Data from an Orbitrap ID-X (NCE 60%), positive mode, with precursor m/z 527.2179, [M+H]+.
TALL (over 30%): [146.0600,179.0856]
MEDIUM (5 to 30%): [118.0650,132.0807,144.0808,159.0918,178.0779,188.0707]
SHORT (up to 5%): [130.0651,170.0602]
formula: C31H30N2O6
fragments: 188.0707 C11H10NO2+; 179.0856 C14H11+; 178.0779 C14H10+; 159.0918 C10H11N2+; 146.0600 C9H8NO+
diagnostic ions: 159.0918 = tryptophan immonium; 130.0651 = indolylmethyl (quinolinium)
name: Fmoc-D-Trp(Boc)-OH
smiles: CC(C)(C)OC(=O)n1cc(CC(NC(=O)OCC2c3ccccc3-c3ccccc32)C(=O)O)c2ccccc21
